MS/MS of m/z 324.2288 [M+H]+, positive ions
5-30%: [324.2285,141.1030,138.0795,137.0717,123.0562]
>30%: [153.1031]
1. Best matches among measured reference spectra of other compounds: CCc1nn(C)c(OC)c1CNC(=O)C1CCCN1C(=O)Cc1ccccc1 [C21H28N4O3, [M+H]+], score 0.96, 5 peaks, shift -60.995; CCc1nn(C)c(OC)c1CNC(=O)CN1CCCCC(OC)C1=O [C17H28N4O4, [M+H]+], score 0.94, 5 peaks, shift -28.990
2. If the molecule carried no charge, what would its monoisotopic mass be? 323.2209
3. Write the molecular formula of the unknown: C17H29N3O3
4. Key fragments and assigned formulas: 153.1031 C8H13N2O+; 141.1030 C7H13N2O+; 138.0795 C7H10N2O+; 137.0717 C7H9N2O+; 123.0562 C6H7N2O+
5. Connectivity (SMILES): CC(C)C1OCCCC1C(=O)NCc1c(CC)nn(C)c1OC
6. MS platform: Bruker timsTOF Pro 2
7. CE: stepped 20/40/60 eV
8. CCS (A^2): 181.2
